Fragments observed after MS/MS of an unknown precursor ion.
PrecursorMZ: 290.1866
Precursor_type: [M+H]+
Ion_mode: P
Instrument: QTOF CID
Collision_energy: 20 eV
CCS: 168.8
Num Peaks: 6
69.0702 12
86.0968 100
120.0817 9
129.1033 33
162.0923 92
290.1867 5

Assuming [M+H]+, subtracting the adduct gives 290.1866 - 1.0073 = 289.1793 Da for the neutral.
Entry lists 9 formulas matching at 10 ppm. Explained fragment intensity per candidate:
C16H23N3O2 +1.0 ppm, 100%
C13H24FN3O3 -2.9 ppm, 59%
C11H24ClN7 +4.0 ppm, 83%
C9H20FN9O +6.4 ppm, 100%
Tied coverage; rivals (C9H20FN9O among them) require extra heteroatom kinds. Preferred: C16H23N3O2, +1.0 ppm, RDBE 7.
Main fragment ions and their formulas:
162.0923 C10H12NO+, loss of C6H12N2O
129.1033 C6H13N2O+, loss of C10H11NO
120.0817 C8H10N+, loss of C8H14N2O2
86.0968 C5H12N+, loss of C11H12N2O2
69.0702 C5H9+, loss of C11H15N3O2
Structural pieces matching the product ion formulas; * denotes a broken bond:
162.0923 *C(C)c1cccc(NC(C)=O)c1
129.1033 *NC(=O)NCC1CCC1
86.0968 *NCC1CCC1
69.0702 *CC1CCC1
Best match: CC(=O)Nc1cccc(C(C)NC(=O)NCC2CCC2)c1 [C16H23N3O2]
